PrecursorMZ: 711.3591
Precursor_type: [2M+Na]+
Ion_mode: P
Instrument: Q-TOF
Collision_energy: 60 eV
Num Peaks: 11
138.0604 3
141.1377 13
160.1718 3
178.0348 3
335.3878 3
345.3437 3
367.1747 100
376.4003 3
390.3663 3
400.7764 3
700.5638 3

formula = C18H24N4O3
groups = amide, methoxy, benzene ring, pyrazole
smiles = COc1cccc(C(=O)NCCNC(=O)Cc2c(C)nn(C)c2C)c1
